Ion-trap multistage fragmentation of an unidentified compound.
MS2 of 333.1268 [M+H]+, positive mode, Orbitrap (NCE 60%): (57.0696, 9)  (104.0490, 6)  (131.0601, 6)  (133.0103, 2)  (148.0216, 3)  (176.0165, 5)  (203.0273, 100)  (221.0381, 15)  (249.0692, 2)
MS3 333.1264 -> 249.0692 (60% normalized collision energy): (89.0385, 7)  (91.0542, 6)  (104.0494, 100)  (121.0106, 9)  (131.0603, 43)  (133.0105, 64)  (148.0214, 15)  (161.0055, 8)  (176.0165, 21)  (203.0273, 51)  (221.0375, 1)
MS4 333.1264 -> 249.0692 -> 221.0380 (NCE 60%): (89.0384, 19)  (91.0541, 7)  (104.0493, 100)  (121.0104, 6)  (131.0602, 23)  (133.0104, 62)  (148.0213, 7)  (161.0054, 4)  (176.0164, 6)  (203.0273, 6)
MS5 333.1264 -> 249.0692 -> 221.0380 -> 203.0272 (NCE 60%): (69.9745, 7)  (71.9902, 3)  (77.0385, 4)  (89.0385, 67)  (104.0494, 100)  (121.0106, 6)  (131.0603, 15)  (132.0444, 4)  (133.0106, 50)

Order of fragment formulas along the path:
C17H21N2O3S+ -(C5H8O)-> C12H13N2O2S+ -(C2H4)-> C10H9N2O2S+ -(H2O)-> C10H7N2OS+
Which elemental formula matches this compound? C17H20N2O3S
Assigned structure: CCCCC(=O)Nc1nc(-c2ccccc2)c(C(=O)OCC)s1
